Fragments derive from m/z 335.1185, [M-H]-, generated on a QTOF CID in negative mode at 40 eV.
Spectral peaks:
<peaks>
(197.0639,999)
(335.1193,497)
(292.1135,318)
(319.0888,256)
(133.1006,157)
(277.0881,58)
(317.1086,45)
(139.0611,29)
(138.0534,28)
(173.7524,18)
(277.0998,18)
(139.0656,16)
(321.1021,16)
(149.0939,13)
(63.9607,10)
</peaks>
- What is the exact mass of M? 336.1256
- State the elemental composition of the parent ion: C15H19N4O3S-
- Which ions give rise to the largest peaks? 319.0888 C14H15N4O3S-; 317.1086 C15H17N4O2S-; 292.1135 C14H18N3O2S-; 197.0639 C10H13O2S-
- Give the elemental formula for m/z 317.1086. C15H17N4O2S-
- What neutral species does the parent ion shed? H2O (water) to 317.1086; CHNO (isocyanic acid) to 292.1135
- What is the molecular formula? C15H20N4O3S
- RDBE: 8
- Does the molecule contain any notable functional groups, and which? amide; sulfonamide; benzene ring; pyrazole
- Compound: 4-(4-tert-butylbenzenesulfonamido)-1-methyl-1H-pyrazole-3-carboxamide
- Enter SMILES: Cn1cc(NS(=O)(=O)c2ccc(C(C)(C)C)cc2)c(C(N)=O)n1
